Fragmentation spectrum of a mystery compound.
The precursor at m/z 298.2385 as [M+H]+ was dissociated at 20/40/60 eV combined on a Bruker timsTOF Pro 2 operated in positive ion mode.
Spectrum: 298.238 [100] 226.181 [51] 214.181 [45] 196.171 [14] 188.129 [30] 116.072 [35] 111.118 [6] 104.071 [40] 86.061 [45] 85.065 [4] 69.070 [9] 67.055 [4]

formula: C17H31NO3
smiles: C1CC(C)C(N(C)C(=O)CCOC2CCOCC2)C(C)C1
name: N-(2,6-dimethylcyclohexyl)-N-methyl-3-(oxan-4-yloxy)propanamide
